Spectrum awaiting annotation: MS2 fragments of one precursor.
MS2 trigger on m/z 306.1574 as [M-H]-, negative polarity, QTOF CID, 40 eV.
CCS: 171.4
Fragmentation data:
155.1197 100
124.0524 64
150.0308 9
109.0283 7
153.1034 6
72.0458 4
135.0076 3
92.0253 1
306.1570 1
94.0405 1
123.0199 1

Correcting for [M-H]-, the parent compound comes out at 306.1574 + 1.0073 = 307.1647 Da.
10 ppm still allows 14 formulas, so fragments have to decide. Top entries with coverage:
C14H21N5O3 +0.8 ppm, 100%
C11H22FN5O4 -2.9 ppm, 93%
C9H22ClN9O +3.6 ppm, 99%
C12H26N3O4P -4.6 ppm, 93%
C12H20F3N5O +8.7 ppm, 100%
Coverage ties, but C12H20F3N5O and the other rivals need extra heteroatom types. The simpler C14H21N5O3 is right (+0.8 ppm; RDBE 7).
Working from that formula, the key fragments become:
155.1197 C8H15N2O-, loss of C6H5N3O2
153.1034 C8H13N2O-, loss of C6H7N3O2
150.0308 C6H4N3O2-, loss of C8H16N2O
124.0524 C5H6N3O-, loss of C9H14N2O2
72.0458 C3H6NO-, loss of C11H14N4O2
ID: CNC(=O)CC1CCN(C(=O)Nc2ccnc(OC)n2)CC1  FORMULA: C14H21N5O3
